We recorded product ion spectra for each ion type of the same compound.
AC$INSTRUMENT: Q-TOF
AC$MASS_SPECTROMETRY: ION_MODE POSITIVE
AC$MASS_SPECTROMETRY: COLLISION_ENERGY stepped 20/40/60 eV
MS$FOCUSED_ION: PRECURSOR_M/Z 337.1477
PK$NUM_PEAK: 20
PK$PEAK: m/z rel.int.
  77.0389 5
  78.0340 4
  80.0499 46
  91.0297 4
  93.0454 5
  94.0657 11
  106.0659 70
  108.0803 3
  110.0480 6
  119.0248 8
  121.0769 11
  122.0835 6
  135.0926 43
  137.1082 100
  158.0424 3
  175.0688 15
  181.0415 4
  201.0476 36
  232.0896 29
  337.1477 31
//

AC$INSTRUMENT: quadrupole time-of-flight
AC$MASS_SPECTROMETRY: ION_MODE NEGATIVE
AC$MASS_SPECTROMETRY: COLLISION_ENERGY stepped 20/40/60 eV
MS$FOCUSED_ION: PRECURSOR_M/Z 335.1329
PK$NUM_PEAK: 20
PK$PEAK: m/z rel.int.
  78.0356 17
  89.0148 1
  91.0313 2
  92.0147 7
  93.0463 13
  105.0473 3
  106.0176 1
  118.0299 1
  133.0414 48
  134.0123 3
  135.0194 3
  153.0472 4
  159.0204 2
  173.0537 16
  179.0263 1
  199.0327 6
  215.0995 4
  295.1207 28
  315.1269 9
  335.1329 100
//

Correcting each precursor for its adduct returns 336.1404 from 337.1477 as [M+H]+, 336.1402 from 335.1329 as [M-H]-.
{"formula": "C16H18F2N4O2", "fragments": "from the [M-H]- precursor, 315.1269 C16H16FN4O2-, 295.1207 C16H15N4O2-, 173.0537 C7H7F2N2O-, 93.0463 C5H5N2-, 92.0147 C5H2NO-", "smiles": "CN(C(=O)Nc1cccc(OCC(F)F)n1)C(C)c1ccncc1"}
